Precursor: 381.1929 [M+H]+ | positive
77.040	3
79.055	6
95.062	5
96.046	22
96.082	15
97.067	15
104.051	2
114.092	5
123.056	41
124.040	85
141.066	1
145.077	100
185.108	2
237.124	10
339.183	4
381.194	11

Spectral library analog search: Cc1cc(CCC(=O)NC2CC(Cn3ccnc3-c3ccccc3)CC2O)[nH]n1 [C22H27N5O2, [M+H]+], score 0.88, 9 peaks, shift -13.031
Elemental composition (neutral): C21H24N4O3
Best-matching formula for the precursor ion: C21H25N4O3+
For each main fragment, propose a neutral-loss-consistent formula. 145.077 C9H9N2+, 124.040 C6H6NO2+, 123.056 C6H7N2O+, 96.082 C6H10N+, 96.046 C5H6NO+
What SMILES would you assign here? O=C(CCc1ccon1)NC1CC(Cn2ccnc2-c2ccccc2)CC1O
Instrument: Bruker timsTOF Pro 2
CE: 40 eV
CCS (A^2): 186.1
